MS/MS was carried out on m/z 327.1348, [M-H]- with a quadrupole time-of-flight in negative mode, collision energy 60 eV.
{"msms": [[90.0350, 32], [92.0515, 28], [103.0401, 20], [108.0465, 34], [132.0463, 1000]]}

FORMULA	C18H20N2O4
FRAGMENTS	132.0463 C8H6NO-, 108.0465 C6H6NO-, 90.0350 C6H4N-
GROUPS	carboxylic acid, amide, pyridine, pyrrolidine, furan
SMILES	Cc1ccc2oc(C(=O)N3C(C(=O)O)CC4CCCCC43)cc2n1
